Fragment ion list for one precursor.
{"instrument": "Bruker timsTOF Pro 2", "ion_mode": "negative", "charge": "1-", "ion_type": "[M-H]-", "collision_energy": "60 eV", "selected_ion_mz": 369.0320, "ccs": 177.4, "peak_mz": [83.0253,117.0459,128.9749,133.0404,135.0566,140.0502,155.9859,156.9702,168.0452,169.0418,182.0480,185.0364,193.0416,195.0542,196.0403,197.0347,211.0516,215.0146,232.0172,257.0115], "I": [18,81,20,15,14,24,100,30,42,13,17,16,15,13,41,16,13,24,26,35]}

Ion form [M-H]-; neutral M computed as 369.0320 + 1.0073 = 370.0393.
Of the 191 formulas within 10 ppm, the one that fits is C15H15ClN2O5S (+0.7 ppm, RDBE 9).
Main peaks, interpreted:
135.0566 C7H7N2O-, loss of C8H7ClO4S
133.0404 C7H5N2O-, loss of C8H9ClO4S
117.0459 C7H5N2-, loss of C8H9ClO5S
Q: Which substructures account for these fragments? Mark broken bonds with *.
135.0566 *Nc1ccccc1C(N)=O
133.0404 *Nc1ccccc1C(N)=O
Record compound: 2-(4-chloro-2,5-dimethoxybenzenesulfonamido)benzamide [C15H15ClN2O5S] COc1cc(S(=O)(=O)Nc2ccccc2C(N)=O)c(OC)cc1Cl
